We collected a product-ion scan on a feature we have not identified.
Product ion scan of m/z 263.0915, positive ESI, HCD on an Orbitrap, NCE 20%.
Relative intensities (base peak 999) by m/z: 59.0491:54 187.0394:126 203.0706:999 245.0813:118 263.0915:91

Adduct [M+H]+ -> M = 263.0915 - 1.0073 = 262.0842 Da
Tolerance 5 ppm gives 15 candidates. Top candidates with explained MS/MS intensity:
C14H14O5 +0.4 ppm, 100%
C6H16ClFN4O4 -0.7 ppm, 100%
C12H16F2O2S +1.2 ppm, 100%
Tied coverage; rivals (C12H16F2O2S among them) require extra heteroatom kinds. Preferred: C14H14O5, +0.4 ppm, RDBE 8.
MS2 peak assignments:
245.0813 C14H13O4+, loss of water (H2O)
203.0706 C12H11O3+, loss of C2H4O2
187.0394 C11H7O3+, loss of C3H8O2
59.0491 C3H7O+, loss of C11H8O4
Interpreted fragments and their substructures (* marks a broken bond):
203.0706 *c1c(OC(*)(C)C)ccc2ccc(=O)oc12
59.0491 *OC(*)(C)C
Natural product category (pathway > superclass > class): Shikimates and Phenylpropanoids; Coumarins
In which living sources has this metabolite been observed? Peucedanum japonicum, Ammi visnaga and others
The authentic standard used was Khellactone, C14H14O5, SMILES CC1(C)Oc2ccc3ccc(=O)oc3c2C(O)C1O.
